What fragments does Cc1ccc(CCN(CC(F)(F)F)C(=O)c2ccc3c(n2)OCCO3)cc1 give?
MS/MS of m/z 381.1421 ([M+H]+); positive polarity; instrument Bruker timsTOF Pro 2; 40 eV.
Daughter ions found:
80.0134 (2, C4H2NO+), 91.0545 (3, C7H7+), 117.0704 (2), 119.0860 (18, C9H11+), 136.0401 (100), 164.0350 (33, C8H6NO3+)
Ion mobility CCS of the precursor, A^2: 175.6
